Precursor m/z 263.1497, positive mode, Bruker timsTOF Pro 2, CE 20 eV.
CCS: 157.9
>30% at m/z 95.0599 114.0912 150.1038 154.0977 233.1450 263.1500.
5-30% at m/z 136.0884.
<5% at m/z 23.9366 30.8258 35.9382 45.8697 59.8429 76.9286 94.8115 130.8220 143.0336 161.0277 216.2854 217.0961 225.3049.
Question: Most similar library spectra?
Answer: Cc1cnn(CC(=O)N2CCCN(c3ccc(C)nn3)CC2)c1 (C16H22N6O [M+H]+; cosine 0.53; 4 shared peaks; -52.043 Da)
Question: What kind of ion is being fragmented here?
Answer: [M+H-CH3OH]+
Question: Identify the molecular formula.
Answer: C14H22N4O3
Question: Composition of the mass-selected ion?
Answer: C13H19N4O2+
Question: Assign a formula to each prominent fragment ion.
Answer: 154.0977 C7H12N3O+, 150.1038 C8H12N3+, 136.0884 C7H10N3+, 114.0912 C6H12NO+, 95.0599 C5H7N2+
Question: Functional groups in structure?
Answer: amide, methoxy, pyrrolidine, pyrazole
Question: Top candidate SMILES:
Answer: CNC(=O)C1(COC)CCCN1C(=O)Cc1cc(C)[nH]n1
